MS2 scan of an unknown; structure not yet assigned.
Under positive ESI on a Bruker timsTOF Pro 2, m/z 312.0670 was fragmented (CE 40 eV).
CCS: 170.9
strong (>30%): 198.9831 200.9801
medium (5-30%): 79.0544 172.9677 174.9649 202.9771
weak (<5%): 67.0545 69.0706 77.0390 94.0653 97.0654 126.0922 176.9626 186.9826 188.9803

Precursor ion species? [M+H]+
Predicted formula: C14H15Cl2N3O
Structure, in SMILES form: OCC1C2CN(Cc3cn4cc(Cl)cc(Cl)c4n3)CC12
